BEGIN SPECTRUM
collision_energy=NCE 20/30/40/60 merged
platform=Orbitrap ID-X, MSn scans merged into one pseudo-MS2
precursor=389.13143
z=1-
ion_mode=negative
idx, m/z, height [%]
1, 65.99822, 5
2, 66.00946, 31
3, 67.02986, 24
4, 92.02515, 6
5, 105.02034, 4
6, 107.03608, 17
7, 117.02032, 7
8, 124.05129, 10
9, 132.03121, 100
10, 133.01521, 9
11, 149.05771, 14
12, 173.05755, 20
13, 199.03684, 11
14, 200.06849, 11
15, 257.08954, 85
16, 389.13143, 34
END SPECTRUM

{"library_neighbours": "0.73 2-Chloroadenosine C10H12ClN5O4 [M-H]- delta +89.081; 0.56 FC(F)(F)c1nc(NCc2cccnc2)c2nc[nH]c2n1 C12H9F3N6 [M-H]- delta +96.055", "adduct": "[M-H]-", "formula": "C15H18N8O5", "fragments": "200.06849 C8H6N7-; 132.03121 C5H2N5-; 67.02986 C3H3N2-", "class": "Purine nucleosides", "name": "Regadenoson", "smiles": "CNC(=O)c1cnn(-c2nc(N)c3ncn(C4OC(CO)C(O)C4O)c3n2)c1"}
